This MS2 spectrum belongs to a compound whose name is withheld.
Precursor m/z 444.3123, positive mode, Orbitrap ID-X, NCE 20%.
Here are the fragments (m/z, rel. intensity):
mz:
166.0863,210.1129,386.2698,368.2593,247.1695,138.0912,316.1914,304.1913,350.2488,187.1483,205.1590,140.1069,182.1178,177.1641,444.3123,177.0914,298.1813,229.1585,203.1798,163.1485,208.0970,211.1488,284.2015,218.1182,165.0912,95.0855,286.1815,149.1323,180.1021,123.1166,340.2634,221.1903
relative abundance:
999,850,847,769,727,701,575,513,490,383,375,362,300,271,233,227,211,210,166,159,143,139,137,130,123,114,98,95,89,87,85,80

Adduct [M+H]+ -> M = 444.3123 - 1.0073 = 443.3050 Da
How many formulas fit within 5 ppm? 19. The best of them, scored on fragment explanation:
C20H41N7O2S +1.8 ppm, 87%
C27H41NO4 +3.3 ppm, 94%
C25H43F2NOS +3.8 ppm, 54%
C22H39F2N5O2 -4.9 ppm, 61%
C27H41NO4 accounts for the largest share of fragment intensity and is selected (+3.3 ppm, RDBE 8).
Fragments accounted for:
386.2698 C24H36NO3+, loss of C3H6O
368.2593 C24H34NO2+, loss of C3H8O2
350.2488 C24H32NO+, loss of C3H10O3
316.1914 C19H26NO3+, loss of C8H16O
304.1913 C18H26NO3+, loss of C9H16O
298.1813 C19H24NO2+, loss of C8H18O2
284.2015 C19H26NO+, loss of C8H16O3
247.1695 C16H23O2+, loss of C11H19NO2
205.1590 C14H21O+, loss of C13H21NO3
Assign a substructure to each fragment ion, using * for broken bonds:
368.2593 *C1CCC(=O)C23C(=O)NC(CC(C)C)C2C(C)C(C)=CC3C=C(C)CCC1*
The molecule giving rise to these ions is CC1=CC2C=C(C)C(C)C3C(CC(C)C)NC(=O)C23C(=O)CCC2OC(C)(C)OC2CC1 (C27H41NO4).
Structural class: Organoheterocyclic compounds / Isoindoles and derivatives
